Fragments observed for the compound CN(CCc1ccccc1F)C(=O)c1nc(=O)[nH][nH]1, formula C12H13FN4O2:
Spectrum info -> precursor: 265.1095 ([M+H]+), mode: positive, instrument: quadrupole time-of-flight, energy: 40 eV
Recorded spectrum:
103.0544 100 C8H7+
123.0608 53 C8H8F+
77.0389 29 C6H5+
112.0146 26 C3H2N3O2+
125.0461 10 C4H5N4O+
143.0563 4 C4H7N4O2+
84.0193 2 C2H2N3O+
Ion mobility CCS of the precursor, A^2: 152.7
